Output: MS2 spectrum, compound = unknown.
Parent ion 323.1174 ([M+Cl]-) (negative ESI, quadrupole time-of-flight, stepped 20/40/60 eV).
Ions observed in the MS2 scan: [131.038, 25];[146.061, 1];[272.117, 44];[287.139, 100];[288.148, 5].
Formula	C16H20N2O3
Smiles	COc1ccc2[nH]c(C(=O)NCC3CCCC3O)cc2c1
Name	N-{[(1R,2S)-2-hydroxycyclopentyl]methyl}-5-methoxy-1H-indole-2-carboxamide
